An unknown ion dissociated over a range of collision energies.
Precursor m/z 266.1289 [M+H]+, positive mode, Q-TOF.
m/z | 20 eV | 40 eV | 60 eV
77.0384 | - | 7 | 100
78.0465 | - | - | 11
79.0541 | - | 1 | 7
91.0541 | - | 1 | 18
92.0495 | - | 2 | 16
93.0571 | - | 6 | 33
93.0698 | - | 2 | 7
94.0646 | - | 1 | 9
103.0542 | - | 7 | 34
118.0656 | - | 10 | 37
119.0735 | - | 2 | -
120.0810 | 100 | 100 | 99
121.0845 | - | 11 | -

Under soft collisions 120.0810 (C8H10N+) leads; under hard collisions 77.0384 (C6H5+) leads.
Fragments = 120.0810 C8H10N+; 118.0656 C8H8N+; 103.0542 C8H7+; 93.0571 C6H7N+; 92.0495 C6H6N+; 91.0541 C7H7+; 78.0465 C6H6+; 77.0384 C6H5+
Formula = C16H15N3O
Smiles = c1c(C#N)cccc1NC(=O)C(C)Nc1ccccc1
